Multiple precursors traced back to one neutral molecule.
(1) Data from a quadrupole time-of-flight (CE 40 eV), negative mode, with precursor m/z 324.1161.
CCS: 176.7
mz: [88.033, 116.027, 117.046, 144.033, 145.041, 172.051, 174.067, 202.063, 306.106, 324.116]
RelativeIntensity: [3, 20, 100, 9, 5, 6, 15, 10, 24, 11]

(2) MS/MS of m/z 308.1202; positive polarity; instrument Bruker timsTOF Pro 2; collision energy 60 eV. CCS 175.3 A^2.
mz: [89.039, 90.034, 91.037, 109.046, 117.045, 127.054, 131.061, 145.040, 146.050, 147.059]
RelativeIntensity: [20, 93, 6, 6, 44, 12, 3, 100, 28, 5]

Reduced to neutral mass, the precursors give 325.1234 from 324.1161 as [M-H]-, 325.1235 from 308.1202 as [M+H-H2O]+.
Assigned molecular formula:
C18H16FN3O2
Key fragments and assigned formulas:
from the [M-H]- precursor, 306.106 C18H13FN3O-; 202.063 C10H8N3O2-; 174.067 C9H8N3O-; 144.033 C8H4N2O-; 117.046 C7H5N2-
Q: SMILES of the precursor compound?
O=C(c1n[nH]c2ccccc12)N1CC(O)CC1c1ccc(F)cc1
What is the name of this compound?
5-(4-fluorophenyl)-1-(1H-indazole-3-carbonyl)pyrrolidin-3-ol
